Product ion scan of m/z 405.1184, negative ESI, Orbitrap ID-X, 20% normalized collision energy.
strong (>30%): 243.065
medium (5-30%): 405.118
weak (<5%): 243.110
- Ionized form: [M-H]-
- Formulas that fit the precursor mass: C16H22Cl2F2N6 (+1.4 ppm), C20H22O9 (-1.7 ppm), C15H21F6N2O2P (+2.9 ppm), C17H22F3N2O4P (-3.1 ppm); 93 CHNOPSFCl formulas within 5 ppm
- Formula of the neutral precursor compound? C20H22O9
- Precursor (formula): C20H21O9-
- Peak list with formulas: 243.065 C14H11O4-
- Unsaturation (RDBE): 10
- To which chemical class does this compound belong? Stilbene glycosides
- Identify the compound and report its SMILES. OCC1OC(Oc2c(O)cc(O)cc2C=Cc2ccc(O)cc2)C(O)C(O)C1O
